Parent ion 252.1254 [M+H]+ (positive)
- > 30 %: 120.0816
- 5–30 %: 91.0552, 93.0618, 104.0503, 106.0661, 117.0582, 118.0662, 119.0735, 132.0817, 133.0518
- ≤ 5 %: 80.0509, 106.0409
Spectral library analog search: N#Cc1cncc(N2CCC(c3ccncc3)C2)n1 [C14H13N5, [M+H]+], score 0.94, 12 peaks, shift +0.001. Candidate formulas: C11H14FN5O (-0.5 ppm), C14H13N5 (+4.1 ppm), C10H18FNO5 (+4.9 ppm), C8H15F2N5O2 (-5.0 ppm); 11 CHNOPSFCl formulas within 10 ppm. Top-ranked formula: C14H13N5. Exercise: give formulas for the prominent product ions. 133.0518 C6H5N4+, 132.0817 C9H10N+, 120.0816 C8H10N+, 119.0735 C8H9N+, 118.0662 C8H8N+, 117.0582 C8H7N+, 106.0661 C7H8N+, 91.0552 C7H7+. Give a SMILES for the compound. N#Cc1cnc(N2CCC(c3ccncc3)C2)cn1. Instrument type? Bruker timsTOF Pro 2. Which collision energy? 40 eV. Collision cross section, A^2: 170.0.
